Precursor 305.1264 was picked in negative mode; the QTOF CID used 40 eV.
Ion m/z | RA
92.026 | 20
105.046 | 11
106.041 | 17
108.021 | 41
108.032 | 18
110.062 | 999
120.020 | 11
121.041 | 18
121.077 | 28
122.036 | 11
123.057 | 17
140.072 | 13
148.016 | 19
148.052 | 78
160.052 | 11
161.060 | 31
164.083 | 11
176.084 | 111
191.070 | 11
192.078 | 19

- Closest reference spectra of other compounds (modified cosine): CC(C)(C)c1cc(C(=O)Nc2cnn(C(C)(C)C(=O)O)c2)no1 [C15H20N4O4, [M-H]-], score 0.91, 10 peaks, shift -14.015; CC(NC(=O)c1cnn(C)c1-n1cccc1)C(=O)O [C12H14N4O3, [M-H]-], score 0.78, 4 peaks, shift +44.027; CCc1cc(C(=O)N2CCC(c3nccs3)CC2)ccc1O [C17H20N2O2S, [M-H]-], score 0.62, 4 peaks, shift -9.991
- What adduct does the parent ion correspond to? [M-H]-
- Monoisotopic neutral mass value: 306.1328
- Formula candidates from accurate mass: C14H18N4O4 (+2.8 ppm), C16H25Cl2F (+6.3 ppm), C13H22O8 (+7.2 ppm), C11H22N4O4S (-8.2 ppm); 29 CHNOPSFCl formulas within 10 ppm
- State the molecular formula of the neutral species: C14H18N4O4
- What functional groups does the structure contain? carboxylic acid, amide, pyrazole
- What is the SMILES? CC(C)c1cc(C(=O)Nc2cnn(C(C)(C)C(=O)O)c2)no1
- State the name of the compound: 2-methyl-2-{4-[5-(propan-2-yl)-1,2-oxazole-3-amido]-1H-pyrazol-1-yl}propanoic acid
